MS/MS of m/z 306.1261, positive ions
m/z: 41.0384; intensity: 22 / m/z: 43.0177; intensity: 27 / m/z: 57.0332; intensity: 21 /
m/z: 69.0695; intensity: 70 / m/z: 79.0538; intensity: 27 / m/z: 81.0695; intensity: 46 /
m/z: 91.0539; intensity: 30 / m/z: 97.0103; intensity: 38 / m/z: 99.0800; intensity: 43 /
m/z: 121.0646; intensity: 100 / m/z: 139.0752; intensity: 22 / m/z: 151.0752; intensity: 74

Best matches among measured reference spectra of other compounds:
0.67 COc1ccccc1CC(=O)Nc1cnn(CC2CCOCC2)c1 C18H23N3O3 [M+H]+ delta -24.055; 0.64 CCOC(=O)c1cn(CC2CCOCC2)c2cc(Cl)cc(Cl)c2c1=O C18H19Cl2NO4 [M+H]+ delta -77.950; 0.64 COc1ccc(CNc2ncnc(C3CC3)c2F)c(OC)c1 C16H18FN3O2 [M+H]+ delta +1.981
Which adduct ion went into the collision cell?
[M+H]+
Neutral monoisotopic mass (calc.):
305.1198
Formulas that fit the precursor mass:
C13H21FNO4P (-1.3 ppm), C8H22ClFN5O2P (+1.5 ppm), C7H18ClF2N7O2 (+3.2 ppm), C15H19N3O2S (-3.2 ppm); 20 CHNOPSFCl formulas within 5 ppm
Assigned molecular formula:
C15H19N3O2S
Note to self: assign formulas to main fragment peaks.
99.0800 C6H11O+, 97.0103 C5H5S+, 81.0695 C6H9+, 69.0695 C5H9+, 43.0177 C2H3O+
What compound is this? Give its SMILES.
O=C(Cc1cccs1)Nc1cnn(CC2CCOCC2)c1
Which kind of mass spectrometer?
Orbitrap ID-X
Energy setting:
60% (normalized)
